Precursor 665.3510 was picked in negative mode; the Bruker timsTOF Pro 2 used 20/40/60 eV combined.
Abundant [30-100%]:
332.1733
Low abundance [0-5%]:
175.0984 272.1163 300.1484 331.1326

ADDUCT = [2M-H]-
FORMULA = C16H23N5O3
GROUPS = amide; methoxy; pyrazole
SMILES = COC1CCOCC1NC(=O)c1cc(-c2c(C)nn(C)c2C)n[nH]1
